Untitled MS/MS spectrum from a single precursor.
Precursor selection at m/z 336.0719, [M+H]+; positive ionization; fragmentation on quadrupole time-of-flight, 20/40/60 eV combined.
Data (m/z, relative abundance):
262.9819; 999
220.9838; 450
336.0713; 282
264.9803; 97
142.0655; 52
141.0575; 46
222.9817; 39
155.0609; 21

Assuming [M+H]+, subtracting the adduct gives 336.0719 - 1.0073 = 335.0646 Da for the neutral.
Allowing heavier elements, C15H18BrN3O fits at +3.9 ppm (RDBE 8).
MS2 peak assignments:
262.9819 C11H8BrN2O+, loss of C4H11N
220.9838 C10H8BrN+, loss of C5H11N2O
142.0655 C10H8N+, loss of C5H11BrN2O
141.0575 C10H7N+, loss of C5H12BrN2O
The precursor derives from 1-[(7-bromoquinolin-6-yl)methyl]-3-methyl-3-(propan-2-yl)urea (C15H18BrN3O), SMILES CC(C)N(C)C(=O)NCc1cc2cccnc2cc1Br.
